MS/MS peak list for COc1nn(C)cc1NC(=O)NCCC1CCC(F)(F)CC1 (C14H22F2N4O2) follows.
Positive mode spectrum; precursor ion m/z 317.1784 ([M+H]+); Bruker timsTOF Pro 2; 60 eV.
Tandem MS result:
77.0398 406
79.0554 999
85.0459 723
91.0552 512
95.0250 227
107.0869 279
113.0594 527
139.0387 385
